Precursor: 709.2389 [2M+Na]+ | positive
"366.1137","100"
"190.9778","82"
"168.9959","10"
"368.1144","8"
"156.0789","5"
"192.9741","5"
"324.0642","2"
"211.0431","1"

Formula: C19H21NO3S
Rdbe: 10
Groups: amide, sulfone, benzene ring
Smiles: c1ccc2c(c1)N(C(=O)c1ccccc1S(=O)(=O)C(C)C)CC2C
Instrument: Bruker timsTOF Pro 2
Collision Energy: 60 eV
Ccs: 255.9
